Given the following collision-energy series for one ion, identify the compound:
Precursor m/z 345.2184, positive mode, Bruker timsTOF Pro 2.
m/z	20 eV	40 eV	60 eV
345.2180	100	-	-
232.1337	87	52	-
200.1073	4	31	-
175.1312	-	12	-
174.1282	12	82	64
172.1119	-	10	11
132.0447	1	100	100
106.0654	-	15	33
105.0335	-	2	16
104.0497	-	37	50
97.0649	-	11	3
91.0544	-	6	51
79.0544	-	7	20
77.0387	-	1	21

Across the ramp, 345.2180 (C20H29N2O3+) is the base peak at the low end and 132.0447 (C8H6NO+) at the high end.
What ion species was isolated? [M+H]+. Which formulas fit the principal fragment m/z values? 232.1337 C14H18NO2+, 200.1073 C13H14NO+, 174.1282 C12H16N+, 172.1119 C12H14N+, 132.0447 C8H6NO+, 106.0654 C7H8N+, 105.0335 C7H5O+, 104.0497 C7H6N+. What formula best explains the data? C20H28N2O3. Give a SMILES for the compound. c1cccc(C(NC2CCCC2C(=O)OC)C(=O)N2CCCCC2)c1.
